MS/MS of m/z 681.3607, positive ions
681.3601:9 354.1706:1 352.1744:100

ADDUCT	[2M+Na]+
FORMULA	C17H23N5O2
PRECURSOR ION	C34H46N10NaO4+
FRAGMENTS	352.1744 C17H23N5NaO2+
INSTRUMENT	Bruker timsTOF Pro 2
COLLISION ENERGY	20 eV
CCS	274.2
